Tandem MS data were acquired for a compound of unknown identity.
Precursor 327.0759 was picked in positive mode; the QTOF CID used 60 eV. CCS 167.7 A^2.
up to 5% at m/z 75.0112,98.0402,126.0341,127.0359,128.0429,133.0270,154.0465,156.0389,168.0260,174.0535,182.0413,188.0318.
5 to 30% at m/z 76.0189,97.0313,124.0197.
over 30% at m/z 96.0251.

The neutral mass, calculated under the [M+H]+ assumption, is 327.0759 - 1.0073 = 326.0686 Da.
Accurate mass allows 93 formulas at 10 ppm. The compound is C15H10F4N2O2 (+2.4 ppm, 10 rings plus double bonds).
Given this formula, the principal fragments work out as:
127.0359 C7H5F2+, loss of C8H6F2N2O2
124.0197 C6H3FNO+, loss of C9H8F3NO
In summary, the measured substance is O=C(c1cncc(F)c1)N1CCOc2ccc(C(F)(F)F)cc21, of composition C15H10F4N2O2.
